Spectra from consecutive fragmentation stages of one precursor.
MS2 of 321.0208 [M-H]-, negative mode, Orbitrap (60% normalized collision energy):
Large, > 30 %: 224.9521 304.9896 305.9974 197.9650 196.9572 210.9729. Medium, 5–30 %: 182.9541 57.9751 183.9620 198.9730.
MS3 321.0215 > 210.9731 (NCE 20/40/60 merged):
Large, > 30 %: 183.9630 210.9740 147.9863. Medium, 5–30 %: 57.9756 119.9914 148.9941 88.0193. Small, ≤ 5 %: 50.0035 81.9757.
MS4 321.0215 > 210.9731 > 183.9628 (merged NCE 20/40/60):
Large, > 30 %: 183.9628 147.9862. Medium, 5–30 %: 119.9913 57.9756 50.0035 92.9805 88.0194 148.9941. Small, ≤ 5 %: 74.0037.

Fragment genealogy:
C13H10ClN4O2S- -(C5H6N2O)-> C8H4ClN2OS- -(CHN)-> C7H3ClNOS-
1. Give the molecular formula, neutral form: C13H11ClN4O2S
2. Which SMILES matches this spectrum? c1cc(OC)c2nc(NC(=O)c3ccnn3C)sc2c1Cl
